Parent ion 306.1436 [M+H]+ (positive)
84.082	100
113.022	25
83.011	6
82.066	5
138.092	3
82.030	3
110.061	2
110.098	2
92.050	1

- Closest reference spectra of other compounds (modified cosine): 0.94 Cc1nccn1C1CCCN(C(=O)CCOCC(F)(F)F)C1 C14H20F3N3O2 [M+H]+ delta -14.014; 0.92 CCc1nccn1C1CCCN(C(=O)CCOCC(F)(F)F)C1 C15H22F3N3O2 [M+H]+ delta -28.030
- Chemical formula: C13H18F3N3O2
- Enter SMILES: N1(C(=O)CCOCC(F)(F)F)CCCC(n2ccnc2)C1
- Instrument: Bruker timsTOF Pro 2
- Which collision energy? 60 eV
- CCS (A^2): 158.5
